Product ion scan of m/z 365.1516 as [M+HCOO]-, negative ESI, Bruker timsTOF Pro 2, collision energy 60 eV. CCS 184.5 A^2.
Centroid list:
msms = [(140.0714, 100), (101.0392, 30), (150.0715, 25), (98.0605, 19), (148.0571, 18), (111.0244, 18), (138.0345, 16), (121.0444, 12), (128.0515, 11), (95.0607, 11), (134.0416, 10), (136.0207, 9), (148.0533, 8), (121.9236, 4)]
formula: C17H21FN2O3
smiles: CC(=O)N1CCCC(O)(C(=O)N2CCc3cc(F)ccc3C2)C1
name: 1-[3-(6-fluoro-1,2,3,4-tetrahydroisoquinoline-2-carbonyl)-3-hydroxypiperidin-1-yl]ethan-1-one
